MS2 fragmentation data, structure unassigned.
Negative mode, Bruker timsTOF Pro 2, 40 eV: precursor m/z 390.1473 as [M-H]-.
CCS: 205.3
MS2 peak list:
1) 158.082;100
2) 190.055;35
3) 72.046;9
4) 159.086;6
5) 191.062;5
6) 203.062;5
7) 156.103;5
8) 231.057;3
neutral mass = 391.1543
precursor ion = C19H21FN3O5-
fragments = 203.062 C11H8FN2O-, 190.055 C10H7FN2O-, 158.082 C7H12NO3-, 156.103 C8H14NO2-, 72.046 C3H6NO-
formula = C19H22FN3O5
rdbe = 10
groups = carboxylic acid; amide; benzene ring; aryl fluoride
smiles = Cc1ccc(-c2noc(CCC(=O)N(CC(=O)O)C3CCOCC3)n2)cc1F
name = 2-{3-[3-(3-fluoro-4-methylphenyl)-1,2,4-oxadiazol-5-yl]-N-(oxan-4-yl)propanamido}acetic acid
